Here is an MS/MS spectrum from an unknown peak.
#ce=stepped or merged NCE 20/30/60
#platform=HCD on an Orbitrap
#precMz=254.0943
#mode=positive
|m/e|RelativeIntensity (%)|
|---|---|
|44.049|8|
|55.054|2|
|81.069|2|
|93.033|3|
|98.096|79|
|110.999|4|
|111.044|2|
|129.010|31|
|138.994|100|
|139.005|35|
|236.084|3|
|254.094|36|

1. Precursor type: [M+H]+
2. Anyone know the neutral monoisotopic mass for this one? 253.0870
3. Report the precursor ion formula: C13H17ClNO2+
4. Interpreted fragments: 138.994 C7H4ClO+, 98.096 C6H12N+, 44.049 C2H6N+
5. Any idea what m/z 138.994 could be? C7H4ClO+
6. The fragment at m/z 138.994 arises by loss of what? C6H13NO
7. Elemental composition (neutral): C13H16ClNO2
8. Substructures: amide, alcohol, benzene ring, piperidine, aryl chloride
9. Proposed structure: O=C(c1ccc(Cl)cc1)N1CCCCC1CO
